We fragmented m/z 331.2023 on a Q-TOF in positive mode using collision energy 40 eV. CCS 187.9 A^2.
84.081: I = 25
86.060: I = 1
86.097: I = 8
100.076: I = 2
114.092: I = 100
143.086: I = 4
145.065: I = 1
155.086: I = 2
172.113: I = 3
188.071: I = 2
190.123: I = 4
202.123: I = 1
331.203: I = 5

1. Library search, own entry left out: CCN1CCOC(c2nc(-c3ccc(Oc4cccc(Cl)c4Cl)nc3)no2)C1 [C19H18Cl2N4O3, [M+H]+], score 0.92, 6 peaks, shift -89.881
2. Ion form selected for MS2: [M+H]+
3. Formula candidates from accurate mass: C19H26N2O3 (+2.1 ppm), C16H30N2O3S (-8.1 ppm), C16H27F5O (-9.6 ppm); 25 CHNOPSFCl formulas within 10 ppm
4. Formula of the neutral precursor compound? C19H26N2O3
5. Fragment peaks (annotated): 114.092 C6H12NO+; 86.097 C5H12N+; 84.081 C5H10N+
6. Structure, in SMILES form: CCN1CCOC(C(=O)N2CCC3(CC2)OCc2ccccc23)C1
